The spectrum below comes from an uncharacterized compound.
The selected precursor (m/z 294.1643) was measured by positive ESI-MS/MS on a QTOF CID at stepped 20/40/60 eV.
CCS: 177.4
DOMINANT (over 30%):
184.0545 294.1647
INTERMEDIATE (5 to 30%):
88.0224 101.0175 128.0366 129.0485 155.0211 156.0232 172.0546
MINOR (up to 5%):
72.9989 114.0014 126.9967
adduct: [M+H]+
neutral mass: 293.1562
precursor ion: C15H24N3OS+
formula: C15H23N3OS
smiles: CCNc1ncc(C(=O)N2CC3(CCC3)C2C(C)C)s1
name: N-ethyl-5-[1-(propan-2-yl)-2-azaspiro[3.3]heptane-2-carbonyl]-1,3-thiazol-2-amine
